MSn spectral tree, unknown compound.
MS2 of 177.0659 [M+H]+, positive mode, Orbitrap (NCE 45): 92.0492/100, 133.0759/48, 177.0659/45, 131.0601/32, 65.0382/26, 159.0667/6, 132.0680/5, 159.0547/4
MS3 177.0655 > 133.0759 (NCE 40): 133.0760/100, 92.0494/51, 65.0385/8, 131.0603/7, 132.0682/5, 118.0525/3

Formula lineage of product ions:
C9H9N2O2+ -(CO2)-> C8H9N2+
1. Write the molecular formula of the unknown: C9H8N2O2
2. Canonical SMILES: O=C(O)c1ccc2c(c1)ncn2C
